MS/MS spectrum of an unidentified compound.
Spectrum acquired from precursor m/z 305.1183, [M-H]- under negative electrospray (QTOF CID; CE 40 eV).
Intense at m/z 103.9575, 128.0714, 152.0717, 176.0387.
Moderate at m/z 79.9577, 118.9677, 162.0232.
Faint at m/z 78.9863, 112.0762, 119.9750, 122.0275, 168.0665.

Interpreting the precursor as [M-H]- gives M = 305.1183 + 1.0073, i.e. 306.1256 Da.
41 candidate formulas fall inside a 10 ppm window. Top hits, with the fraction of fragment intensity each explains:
C11H20FN4O3P -0.4 ppm, 81%
C10H16F2N6O3 +1.2 ppm, 80%
C12H22N2O5S +2.1 ppm, 100%
C13H24ClN2O2P -2.7 ppm, 96%
C14H19N4O2P +3.3 ppm, 80%
Evidence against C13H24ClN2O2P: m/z 118.9677 is matched only by C2HNO3S- from C12H22N2O5S.
The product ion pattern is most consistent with C12H22N2O5S (mass error +2.1 ppm, RDBE 3).
Annotated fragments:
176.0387 C6H10NO3S-, loss of C6H11NO2
162.0232 C5H8NO3S-, loss of C7H13NO2
152.0717 C8H10NO2-, loss of C4H11NO3S
128.0714 C6H10NO2-, loss of C6H11NO3S
122.0275 C3H8NO2S-, loss of C9H13NO3
118.9677 C2HNO3S-, loss of C10H20NO2
112.0762 C6H10NO-, loss of C6H11NO4S
103.9575 C2O3S-, loss of C10H21N2O2
79.9577 O3S-, loss of C12H21N2O2
For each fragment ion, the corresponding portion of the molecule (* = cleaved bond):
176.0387 *C(=O)CS(=O)(=O)N(CC)CC
152.0717 *CC(=O)N1CCC(C)(C(*)=O)C1
128.0714 *N1CCC(C)(C(=O)O)C1
103.9575 *C(=O)CS(*)(=O)=O
Conclusion: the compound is CCN(CC)S(=O)(=O)CC(=O)N1CCC(C)(C(=O)O)C1, formula C12H22N2O5S.
Isomers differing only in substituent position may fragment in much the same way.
